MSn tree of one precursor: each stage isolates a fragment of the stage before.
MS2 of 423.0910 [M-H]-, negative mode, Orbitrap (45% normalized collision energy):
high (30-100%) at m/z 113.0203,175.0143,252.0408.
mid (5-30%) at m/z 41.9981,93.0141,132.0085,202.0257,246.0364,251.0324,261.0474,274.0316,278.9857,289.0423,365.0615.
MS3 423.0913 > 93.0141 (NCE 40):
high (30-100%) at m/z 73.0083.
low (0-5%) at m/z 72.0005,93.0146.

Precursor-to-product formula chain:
C21H13F2N4O4- -(C15H11FN4O4)-> C6H2F-
Q: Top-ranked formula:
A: C21H14F2N4O4
Q: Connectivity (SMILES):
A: COc1ccc(-c2noc(-c3ccc(NC(=O)c4cc(F)cc(F)c4)cc3O)n2)cn1
